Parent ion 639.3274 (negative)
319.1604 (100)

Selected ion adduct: [2M-H]-
Exact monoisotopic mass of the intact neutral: 320.1671
Candidate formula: C16H24N4OS
Major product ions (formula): 319.1604 C16H23N4OS-
Which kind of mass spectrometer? Bruker timsTOF Pro 2
Which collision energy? 40 eV
Collision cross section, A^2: 248.8
